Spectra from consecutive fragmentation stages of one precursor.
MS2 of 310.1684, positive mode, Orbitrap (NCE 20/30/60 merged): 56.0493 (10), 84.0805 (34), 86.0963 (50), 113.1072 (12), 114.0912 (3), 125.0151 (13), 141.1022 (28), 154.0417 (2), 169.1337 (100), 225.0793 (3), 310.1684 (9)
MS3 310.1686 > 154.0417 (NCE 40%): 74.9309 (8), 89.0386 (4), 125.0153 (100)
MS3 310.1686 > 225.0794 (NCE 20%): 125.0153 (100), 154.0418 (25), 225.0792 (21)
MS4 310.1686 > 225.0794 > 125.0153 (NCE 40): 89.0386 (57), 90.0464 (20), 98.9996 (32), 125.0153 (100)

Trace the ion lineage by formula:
C16H25ClN3O+ -(C8H16N2O)-> C8H9ClN+
C16H25ClN3O+ -(C5H11N)-> C11H14ClN2O+ -(C4H8N2O)-> C7H6Cl+
Q: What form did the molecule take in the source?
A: [M+H]+
Q: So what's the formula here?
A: C16H24ClN3O
Q: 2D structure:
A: NC(CCNCc1ccc(Cl)cc1)C(=O)N1CCCCC1
